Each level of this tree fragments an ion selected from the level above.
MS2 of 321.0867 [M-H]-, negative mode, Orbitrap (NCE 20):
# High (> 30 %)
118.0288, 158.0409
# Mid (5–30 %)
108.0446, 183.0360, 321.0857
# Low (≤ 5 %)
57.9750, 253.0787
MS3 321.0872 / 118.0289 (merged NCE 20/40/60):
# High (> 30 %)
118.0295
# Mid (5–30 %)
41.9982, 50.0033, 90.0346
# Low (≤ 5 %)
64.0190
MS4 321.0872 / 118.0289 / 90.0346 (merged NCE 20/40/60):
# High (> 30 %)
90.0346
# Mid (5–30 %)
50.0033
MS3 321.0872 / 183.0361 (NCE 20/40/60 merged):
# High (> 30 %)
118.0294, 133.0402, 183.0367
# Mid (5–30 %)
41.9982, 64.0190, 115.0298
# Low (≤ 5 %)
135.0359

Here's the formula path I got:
C16H15F2N2OS-, minus C9H11F2NS gives C7H4NO-, minus CO gives C6H4N-
Formula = C16H16F2N2OS
Name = 1-(2-Difluoromethoxy-phenyl)-3-phenethyl-thiourea
Smiles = FC(F)Oc1ccccc1NC(=S)NCCc1ccccc1
